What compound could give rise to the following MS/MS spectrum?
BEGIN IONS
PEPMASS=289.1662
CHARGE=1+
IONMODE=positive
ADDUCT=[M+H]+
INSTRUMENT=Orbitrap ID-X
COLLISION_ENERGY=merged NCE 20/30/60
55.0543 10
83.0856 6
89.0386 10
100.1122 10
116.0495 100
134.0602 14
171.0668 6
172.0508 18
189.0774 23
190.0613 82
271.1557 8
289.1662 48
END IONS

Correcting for [M+H]+, the parent compound comes out at 289.1662 - 1.0073 = 288.1589 Da.
9 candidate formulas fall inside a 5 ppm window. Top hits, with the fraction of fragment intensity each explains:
C7H22ClFN8O 0.0 ppm, 49%
C15H20N4O2 +1.0 ppm, 100%
C8H20N10S -1.3 ppm, 12%
C10H23F3N4S -2.2 ppm, 9%
C10H21ClN8 +4.0 ppm, 23%
Record: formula C15H20N4O2; mass accuracy +1.0 ppm; RDBE 8; chosen by fragment support.
Fragment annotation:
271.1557 C15H19N4O+, loss of water (H2O)
189.0774 C9H9N4O+, loss of C6H12O
172.0508 C9H6N3O+, loss of C6H15NO
171.0668 C9H7N4+, loss of C6H14O2
100.1122 C6H14N+, loss of C9H7N3O2
83.0856 C6H11+, loss of C9H10N4O2
55.0543 C4H7+, loss of C11H14N4O2
What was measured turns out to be CCC(C)C(CO)NC(=O)c1cc(-c2ccccn2)n[nH]1, i.e. C15H20N4O2.
